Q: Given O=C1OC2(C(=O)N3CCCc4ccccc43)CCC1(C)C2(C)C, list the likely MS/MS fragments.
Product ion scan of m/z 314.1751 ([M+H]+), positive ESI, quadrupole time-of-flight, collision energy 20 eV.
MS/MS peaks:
97.102	45
109.102	77
132.045	83
132.081	60
134.096	50
160.076	999
186.092	72
212.105	29
214.123	35
228.139	34
254.155	55
268.170	724
270.181	48
278.153	57
296.164	159
314.175	926
